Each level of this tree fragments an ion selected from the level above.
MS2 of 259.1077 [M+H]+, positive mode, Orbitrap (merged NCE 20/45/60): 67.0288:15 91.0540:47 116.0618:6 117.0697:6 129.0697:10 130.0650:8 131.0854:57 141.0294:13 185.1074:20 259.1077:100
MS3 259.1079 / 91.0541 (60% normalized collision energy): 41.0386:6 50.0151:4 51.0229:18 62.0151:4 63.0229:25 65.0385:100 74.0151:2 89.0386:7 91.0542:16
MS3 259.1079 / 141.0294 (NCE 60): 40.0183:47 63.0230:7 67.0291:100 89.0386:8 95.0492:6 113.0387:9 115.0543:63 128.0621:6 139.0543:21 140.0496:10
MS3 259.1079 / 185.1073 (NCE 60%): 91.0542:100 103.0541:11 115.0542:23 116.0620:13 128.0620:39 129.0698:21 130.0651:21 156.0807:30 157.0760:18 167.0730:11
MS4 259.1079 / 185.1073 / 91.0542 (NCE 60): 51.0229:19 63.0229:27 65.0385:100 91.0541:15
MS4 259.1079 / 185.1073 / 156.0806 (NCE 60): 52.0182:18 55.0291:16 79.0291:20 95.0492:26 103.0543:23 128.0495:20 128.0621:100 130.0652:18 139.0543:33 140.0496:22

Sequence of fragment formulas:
C14H15N2O3+, minus C7H8N2O3 gives C7H7+
C14H15N2O3+, minus C9H10 gives C5H5N2O3+
C14H15N2O3+, minus C2H2O3 gives C12H13N2+, minus C5H6N2 gives C7H7+
C14H15N2O3+, minus C2H2O3 gives C12H13N2+, minus CH3N gives C11H10N+
1. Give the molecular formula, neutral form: C14H14N2O3
2. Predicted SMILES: O=C(O)c1coc(N2CCC(c3ccccc3)C2)n1
